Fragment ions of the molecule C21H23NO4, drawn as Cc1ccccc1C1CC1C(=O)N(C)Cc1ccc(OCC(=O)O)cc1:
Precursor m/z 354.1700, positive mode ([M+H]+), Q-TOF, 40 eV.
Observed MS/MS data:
77.0391 2
107.0496 100
131.0858 5
141.0703 6
144.0573 4
159.0807 9
165.0551 76
CCS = 188.5
